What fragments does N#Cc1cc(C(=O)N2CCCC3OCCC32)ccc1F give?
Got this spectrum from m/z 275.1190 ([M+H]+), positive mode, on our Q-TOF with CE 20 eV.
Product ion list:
HIGH: 110.097 [C7H12N+] / 148.020 [C8H3FNO+] | MID: 257.109 [C15H14FN2O+] / 275.120 [C15H16FN2O2+] | LOW: 245.108 [C14H14FN2O+] / 247.088 [C13H12FN2O2+]
